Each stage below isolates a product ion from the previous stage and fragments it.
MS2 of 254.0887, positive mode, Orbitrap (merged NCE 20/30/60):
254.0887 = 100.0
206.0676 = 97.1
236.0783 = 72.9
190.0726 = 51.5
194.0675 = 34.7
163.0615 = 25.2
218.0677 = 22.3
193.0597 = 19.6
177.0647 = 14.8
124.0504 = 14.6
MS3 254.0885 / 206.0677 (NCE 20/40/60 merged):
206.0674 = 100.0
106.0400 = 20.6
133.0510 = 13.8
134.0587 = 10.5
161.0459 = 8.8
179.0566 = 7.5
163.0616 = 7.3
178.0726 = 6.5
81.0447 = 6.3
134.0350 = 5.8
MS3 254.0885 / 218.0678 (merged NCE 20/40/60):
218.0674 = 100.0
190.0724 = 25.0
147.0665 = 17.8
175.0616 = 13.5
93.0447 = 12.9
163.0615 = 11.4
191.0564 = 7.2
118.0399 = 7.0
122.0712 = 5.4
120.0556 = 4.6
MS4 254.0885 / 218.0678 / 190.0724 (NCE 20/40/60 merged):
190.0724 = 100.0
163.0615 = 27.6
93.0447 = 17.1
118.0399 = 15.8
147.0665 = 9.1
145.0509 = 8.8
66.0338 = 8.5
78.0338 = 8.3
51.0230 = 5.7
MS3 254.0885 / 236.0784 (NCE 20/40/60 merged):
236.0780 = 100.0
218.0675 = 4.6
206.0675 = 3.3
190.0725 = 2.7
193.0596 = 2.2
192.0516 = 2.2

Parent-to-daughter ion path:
C9H12N5O4+, minus CH4O2 gives C8H8N5O2+
C9H12N5O4+, minus H4O2 gives C9H8N5O2+, minus CO gives C8H8N5O+
C9H12N5O4+, minus H2O gives C9H10N5O3+
Adduct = [M+H]+
Formula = C9H11N5O4
Class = Organoheterocyclic compounds > Pteridines and derivatives > Pterins and derivatives
Smiles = c1(C(O)C(O)CO)cnc2[nH]c(N)nc(=O)c2n1
Name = neopterin
